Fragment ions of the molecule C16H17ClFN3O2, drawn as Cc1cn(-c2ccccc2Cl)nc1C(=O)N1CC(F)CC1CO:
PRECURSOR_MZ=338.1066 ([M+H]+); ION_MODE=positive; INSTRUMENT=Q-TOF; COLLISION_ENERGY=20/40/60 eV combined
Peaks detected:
mz_values = { 102.0718, 111.0000, 138.0112, 155.0612, 219.0331, 237.0434, 320.0975, 338.1078 };
intensity_values = { 23, 6, 6, 25, 100, 2, 5, 18 };
CCS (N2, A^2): 176.7
